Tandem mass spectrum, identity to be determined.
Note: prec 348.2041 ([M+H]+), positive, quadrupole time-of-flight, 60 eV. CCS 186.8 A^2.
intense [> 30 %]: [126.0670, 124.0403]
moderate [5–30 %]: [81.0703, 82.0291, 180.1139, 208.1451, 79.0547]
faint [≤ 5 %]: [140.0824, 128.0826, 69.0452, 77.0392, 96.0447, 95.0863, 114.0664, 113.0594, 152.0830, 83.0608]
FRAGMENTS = 208.1451 C11H18N3O+, 180.1139 C9H14N3O+, 140.0824 C6H10N3O+, 126.0670 C5H8N3O+, 124.0403 C6H6NO2+, 82.0291 C4H4NO+, 81.0703 C6H9+, 79.0547 C6H7+
FORMULA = C17H25N5O3
RDBE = 8
SMILES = Cc1nc(C(=O)NC2CCCCC2Cc2nn(C)c(=O)n2C)c(C)o1
